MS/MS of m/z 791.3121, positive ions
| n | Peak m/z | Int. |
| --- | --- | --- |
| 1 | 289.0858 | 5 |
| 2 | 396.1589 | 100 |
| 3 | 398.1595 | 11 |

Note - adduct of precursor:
[2M+H]+
Q: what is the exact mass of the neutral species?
395.1513
Formula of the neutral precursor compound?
C21H22ClN5O
Precursor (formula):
C42H45Cl2N10O2+
Which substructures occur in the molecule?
amide; benzene ring; pyridine; aryl chloride
Structure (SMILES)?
n12c(nnc1-c1cc(NC(=O)Cc3cnccc3C)ccc1Cl)CCCCC2
Instrument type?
Bruker timsTOF Pro 2
Energy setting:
60 eV
CCS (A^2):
272.4
